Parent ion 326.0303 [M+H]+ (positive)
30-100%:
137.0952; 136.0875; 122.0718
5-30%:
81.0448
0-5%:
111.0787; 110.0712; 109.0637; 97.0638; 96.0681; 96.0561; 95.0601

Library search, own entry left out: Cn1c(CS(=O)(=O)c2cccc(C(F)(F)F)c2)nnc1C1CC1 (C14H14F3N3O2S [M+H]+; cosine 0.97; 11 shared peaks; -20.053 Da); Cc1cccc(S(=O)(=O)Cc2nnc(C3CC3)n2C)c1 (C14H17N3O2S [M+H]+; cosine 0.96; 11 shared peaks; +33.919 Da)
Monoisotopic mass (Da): 325.0226
Molecular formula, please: C13H13BrFN3O
Which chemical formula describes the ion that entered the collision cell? C13H14BrFN3O+
Assign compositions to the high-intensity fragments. 122.0718 C6H8N3+, 110.0712 C5H8N3+, 81.0448 C4H5N2+
Resolved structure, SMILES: Cn1c(COc2cc(F)cc(Br)c2)nnc1C1CC1
Instrument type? Bruker timsTOF Pro 2
CE: 40 eV
CCS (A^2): 168.2
